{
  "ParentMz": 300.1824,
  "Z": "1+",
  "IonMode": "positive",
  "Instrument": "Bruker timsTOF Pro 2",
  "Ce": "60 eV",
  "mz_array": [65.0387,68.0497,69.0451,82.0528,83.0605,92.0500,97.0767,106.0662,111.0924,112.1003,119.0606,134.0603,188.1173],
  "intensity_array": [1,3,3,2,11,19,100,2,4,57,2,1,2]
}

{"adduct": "[M+H]+", "formula": "C16H21N5O", "smiles": "CCN1CCN(C(=O)c2ncccc2C)CC1c1ncc[nH]1"}
